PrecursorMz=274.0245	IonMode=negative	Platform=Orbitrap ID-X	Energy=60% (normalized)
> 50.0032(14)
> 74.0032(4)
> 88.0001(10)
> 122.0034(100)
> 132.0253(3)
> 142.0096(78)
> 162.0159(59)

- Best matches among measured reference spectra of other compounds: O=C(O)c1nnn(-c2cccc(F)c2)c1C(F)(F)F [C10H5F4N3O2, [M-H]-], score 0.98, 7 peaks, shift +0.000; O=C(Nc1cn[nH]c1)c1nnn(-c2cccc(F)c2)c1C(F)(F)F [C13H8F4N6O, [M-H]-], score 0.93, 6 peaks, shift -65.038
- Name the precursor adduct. [M-H]-
- Neutral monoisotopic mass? 275.0318
- Which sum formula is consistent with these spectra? C10H5F4N3O2
- Functional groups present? carboxylic acid; benzene ring; trifluoromethyl; aryl fluoride
- Compound: 1-(4-fluorophenyl)-5-(trifluoromethyl)-1H-1,2,3-triazole-4-carboxylic acid
- Candidate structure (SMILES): O=C(O)c1nnn(-c2ccc(F)cc2)c1C(F)(F)F
